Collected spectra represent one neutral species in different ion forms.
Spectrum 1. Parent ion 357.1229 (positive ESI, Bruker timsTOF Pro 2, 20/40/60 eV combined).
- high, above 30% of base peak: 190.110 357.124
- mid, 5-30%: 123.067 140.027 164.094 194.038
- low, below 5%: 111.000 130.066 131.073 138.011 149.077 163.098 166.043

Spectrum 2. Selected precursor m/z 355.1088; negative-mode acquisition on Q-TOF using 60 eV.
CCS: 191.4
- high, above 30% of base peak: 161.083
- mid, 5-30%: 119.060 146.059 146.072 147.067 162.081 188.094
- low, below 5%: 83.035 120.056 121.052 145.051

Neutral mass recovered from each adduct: 356.1156 from 357.1229 as [M+H]+; 356.1161 from 355.1088 as [M-H]-.
Question: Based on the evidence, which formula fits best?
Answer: C17H17ClN6O
Question: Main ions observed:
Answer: from the [M-H]- precursor, 188.094 C9H10N5-, 161.083 C8H9N4-, 147.067 C7H7N4-
Question: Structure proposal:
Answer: CCc1cc(NC2CCN(c3cccc(Cl)c3)C2=O)n2ncnc2n1
